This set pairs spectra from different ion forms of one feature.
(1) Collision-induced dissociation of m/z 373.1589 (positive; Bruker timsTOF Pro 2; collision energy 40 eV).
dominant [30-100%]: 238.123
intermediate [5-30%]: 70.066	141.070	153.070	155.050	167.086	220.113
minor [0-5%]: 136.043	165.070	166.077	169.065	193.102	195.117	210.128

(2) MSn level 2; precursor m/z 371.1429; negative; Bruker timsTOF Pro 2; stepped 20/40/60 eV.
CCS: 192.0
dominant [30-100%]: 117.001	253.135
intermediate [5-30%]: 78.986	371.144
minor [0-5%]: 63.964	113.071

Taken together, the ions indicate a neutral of 372.1516 from 373.1589 as [M+H]+; 372.1502 from 371.1429 as [M-H]-.
{"formula": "C20H24N2O3S", "fragments": "from the [M-H]- precursor, 253.135 C16H17N2O-, 117.001 C4H5O2S-, 78.986 CH3O2S-, 63.964 O2S-", "smiles": "C(c1cccc2ccccc12)C1CCCN1C(=O)NC1CCS(=O)(=O)C1", "name": "N-(1,1-dioxo-1lambda6-thiolan-3-yl)-2-[(naphthalen-1-yl)methyl]pyrrolidine-1-carboxamide"}
